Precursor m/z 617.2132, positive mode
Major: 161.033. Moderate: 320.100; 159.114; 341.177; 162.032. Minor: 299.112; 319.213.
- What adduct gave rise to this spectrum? [2M+Na]+
- State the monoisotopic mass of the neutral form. 297.1113
- State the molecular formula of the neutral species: C16H15N3O3
- Can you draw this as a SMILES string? Cc1cnc(C(=O)N2Cc3ccccc3CC2C(=O)O)cn1
- Name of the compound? 2-(5-methylpyrazine-2-carbonyl)-1,2,3,4-tetrahydroisoquinoline-3-carboxylic acid
- Which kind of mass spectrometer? Bruker timsTOF Pro 2
- Energy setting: 40 eV
- Collision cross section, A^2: 277.7
